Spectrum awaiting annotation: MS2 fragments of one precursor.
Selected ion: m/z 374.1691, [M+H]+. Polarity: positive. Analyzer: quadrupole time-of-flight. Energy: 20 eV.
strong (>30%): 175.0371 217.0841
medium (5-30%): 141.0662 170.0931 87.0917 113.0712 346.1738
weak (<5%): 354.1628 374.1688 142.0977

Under [M+H]+, neutral M equals 374.1691 - 1.0073 = 373.1618 Da.
There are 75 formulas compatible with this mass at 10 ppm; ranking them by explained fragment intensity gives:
C17H22F3N3O3 +1.3 ppm, 100%
C11H23F3N7O2P +4.1 ppm, 100%
C14H24ClN7O3 -2.9 ppm, 96%
C10H19F4N9O2 +5.5 ppm, 96%
Coverage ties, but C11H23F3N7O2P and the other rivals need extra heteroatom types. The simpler C17H22F3N3O3 is right (+1.3 ppm; RDBE 7).
Assigned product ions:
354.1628 C17H22F2N3O3+, loss of hydrogen fluoride (FH)
346.1738 C16H23F3N3O2+, loss of carbon monoxide (CO)
217.0841 C11H12F3O+, loss of C6H11N3O2
175.0371 C8H6F3O+, loss of C9H17N3O2
141.0662 C6H9N2O2+, loss of C11H14F3NO
113.0712 C5H9N2O+, loss of C12H14F3NO2
87.0917 C4H11N2+, loss of C13H12F3NO3
Correct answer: CC(C)Oc1ccc(CNC(=O)N2CCNC(=O)C2C)c(C(F)(F)F)c1 with formula C17H22F3N3O3
